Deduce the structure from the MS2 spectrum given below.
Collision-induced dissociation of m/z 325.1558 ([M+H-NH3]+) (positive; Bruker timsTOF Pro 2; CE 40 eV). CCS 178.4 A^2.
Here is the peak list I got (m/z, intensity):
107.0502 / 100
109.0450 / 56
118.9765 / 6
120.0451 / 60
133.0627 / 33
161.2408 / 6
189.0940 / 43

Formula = C19H23N3O3
Smiles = CCOc1ccc(CC(CNC(=O)Nc2ccccc2)C(N)=O)cc1
